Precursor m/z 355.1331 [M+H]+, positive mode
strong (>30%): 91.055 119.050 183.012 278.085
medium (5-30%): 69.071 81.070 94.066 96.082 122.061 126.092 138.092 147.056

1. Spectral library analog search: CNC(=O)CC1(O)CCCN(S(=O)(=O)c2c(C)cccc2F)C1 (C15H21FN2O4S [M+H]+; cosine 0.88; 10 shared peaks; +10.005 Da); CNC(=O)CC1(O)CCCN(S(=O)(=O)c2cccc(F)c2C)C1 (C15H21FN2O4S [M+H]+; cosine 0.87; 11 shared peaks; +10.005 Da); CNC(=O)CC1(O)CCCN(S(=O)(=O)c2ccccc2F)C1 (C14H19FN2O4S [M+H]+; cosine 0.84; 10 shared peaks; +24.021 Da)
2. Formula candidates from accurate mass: C18H24Cl2N2O (-2.1 ppm), C16H22N2O5S (+2.5 ppm), C14H19FN6O2S (-4.5 ppm), C14H21F3N2O3S (+9.4 ppm); 88 CHNOPSFCl formulas within 10 ppm
3. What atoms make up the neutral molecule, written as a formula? C16H22N2O5S
4. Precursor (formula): C16H23N2O5S+
5. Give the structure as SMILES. CNC(=O)CC1(O)CCCN(S(=O)(=O)c2ccc3c(c2)COC3)C1
6. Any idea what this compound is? 2-[1-(1,3-dihydro-2-benzofuran-5-sulfonyl)-3-hydroxypiperidin-3-yl]-N-methylacetamide
7. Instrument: Bruker timsTOF Pro 2
8. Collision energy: 40 eV
9. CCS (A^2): 180.4
